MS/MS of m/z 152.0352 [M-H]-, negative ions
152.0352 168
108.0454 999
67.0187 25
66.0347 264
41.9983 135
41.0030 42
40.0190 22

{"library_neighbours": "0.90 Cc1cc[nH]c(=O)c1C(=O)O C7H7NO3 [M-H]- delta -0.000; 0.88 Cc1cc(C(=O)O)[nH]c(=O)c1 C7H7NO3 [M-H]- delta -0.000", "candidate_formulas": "C5H9F2NS (+0.7 ppm), C7H7NO3 (-0.8 ppm)", "formula": "C7H7NO3", "fragments": "108.0454 C6H6NO-, 66.0347 C4H4N-, 41.9983 CNO-", "smiles": "Cc1ccc(C(=O)O)c(=O)[nH]1", "name": "2-Hydroxy-6-methylnicotinic acid", "instrument": "Orbitrap ID-X, MSn scans merged into one pseudo-MS2", "collision_energy": "stepped or merged NCE 20/30/40/60"}
